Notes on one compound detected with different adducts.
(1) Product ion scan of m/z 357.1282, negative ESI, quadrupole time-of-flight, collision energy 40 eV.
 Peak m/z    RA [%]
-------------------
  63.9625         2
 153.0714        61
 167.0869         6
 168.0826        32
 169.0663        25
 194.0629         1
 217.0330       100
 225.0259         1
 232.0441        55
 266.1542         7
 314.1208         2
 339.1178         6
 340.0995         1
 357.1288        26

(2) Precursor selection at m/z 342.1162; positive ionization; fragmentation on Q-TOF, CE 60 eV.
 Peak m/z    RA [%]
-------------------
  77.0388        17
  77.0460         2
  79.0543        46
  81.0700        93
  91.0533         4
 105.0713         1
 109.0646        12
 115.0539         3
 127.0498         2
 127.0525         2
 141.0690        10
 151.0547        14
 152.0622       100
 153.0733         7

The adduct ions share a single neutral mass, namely 358.1355 from 357.1282 as [M-H]-, 358.1355 from 342.1162 as [M+H-NH3]+.
Formula	C19H22N2O3S
Fragments	from the [M+H-NH3]+ precursor, 152.0622 C12H8+, 151.0547 C12H7+, 81.0700 C6H9+, 79.0543 C6H7+, 77.0388 C6H5+
Smiles	NC(=O)C1CCCCC1NS(=O)(=O)c1ccc(-c2ccccc2)cc1
